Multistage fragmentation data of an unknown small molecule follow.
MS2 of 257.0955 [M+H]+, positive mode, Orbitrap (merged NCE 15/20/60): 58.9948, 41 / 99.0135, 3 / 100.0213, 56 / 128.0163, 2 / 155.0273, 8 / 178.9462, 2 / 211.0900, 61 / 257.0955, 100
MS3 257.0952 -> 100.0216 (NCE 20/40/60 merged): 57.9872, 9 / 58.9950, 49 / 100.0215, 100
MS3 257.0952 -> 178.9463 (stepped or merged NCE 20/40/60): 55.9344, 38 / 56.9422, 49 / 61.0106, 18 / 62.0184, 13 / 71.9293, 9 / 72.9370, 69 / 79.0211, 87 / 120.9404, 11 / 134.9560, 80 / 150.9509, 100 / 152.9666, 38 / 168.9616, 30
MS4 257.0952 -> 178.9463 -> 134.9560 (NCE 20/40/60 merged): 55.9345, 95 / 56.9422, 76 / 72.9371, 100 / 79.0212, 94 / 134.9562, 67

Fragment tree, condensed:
C11H17N2O3S+ -(C7H11NO3)-> C4H6NS+
1. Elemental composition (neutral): C11H16N2O3S
2. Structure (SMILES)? CC(C)CC(NC(=O)c1cnc(C)s1)C(=O)O
